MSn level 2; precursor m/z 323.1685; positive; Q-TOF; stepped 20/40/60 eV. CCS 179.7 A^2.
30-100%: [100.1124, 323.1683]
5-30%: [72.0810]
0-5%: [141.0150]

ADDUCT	[M+H]+
NEUTRAL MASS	322.1605
CANDIDATE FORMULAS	C8H22ClF3N8 (+1.3 ppm), C16H20F2N4O (+2.2 ppm), C18H26O3S (+3.0 ppm); 29 CHNOPSFCl formulas within 10 ppm
FORMULA	C16H20F2N4O
SMILES	CCN(CC)CCn1cc(NC(=O)c2c(F)cccc2F)cn1
